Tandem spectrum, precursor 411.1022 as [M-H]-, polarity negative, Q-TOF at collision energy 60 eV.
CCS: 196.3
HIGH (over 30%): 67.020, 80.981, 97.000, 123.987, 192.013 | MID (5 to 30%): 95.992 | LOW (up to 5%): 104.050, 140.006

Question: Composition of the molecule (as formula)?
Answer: C21H20N2O5S
Question: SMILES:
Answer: Cc1ccc(CC(CNC(=O)c2ccc(NC(=O)c3ccco3)s2)C(=O)O)cc1
